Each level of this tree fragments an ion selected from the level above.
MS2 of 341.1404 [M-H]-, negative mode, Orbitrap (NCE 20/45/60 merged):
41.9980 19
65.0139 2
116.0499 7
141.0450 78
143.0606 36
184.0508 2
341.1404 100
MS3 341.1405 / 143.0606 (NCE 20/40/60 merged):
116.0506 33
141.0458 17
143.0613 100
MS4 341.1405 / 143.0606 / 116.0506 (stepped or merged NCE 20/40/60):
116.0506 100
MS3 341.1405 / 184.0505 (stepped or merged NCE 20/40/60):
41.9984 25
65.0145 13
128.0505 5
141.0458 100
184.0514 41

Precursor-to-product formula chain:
C21H17N4O-, minus C12H10N2O gives C9H7N2-, minus CHN gives C8H6N-
C21H17N4O-, minus C11H11N gives C10H6N3O-
1. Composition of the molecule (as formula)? C21H18N4O
2. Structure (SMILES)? [nH]1cc(C=NNC(=O)c2cc3cc(C)ccc3nc2C)c2ccccc12
